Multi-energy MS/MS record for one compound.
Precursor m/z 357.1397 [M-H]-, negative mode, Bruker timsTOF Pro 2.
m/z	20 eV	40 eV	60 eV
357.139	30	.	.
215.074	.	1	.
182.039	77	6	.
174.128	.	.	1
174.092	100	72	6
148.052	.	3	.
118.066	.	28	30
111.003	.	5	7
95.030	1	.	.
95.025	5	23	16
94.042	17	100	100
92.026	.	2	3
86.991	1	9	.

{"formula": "C18H22N4O2S", "smiles": "CCC(=O)Nc1ccc(C(C)NC(=O)C(C)Sc2ncccn2)cc1"}
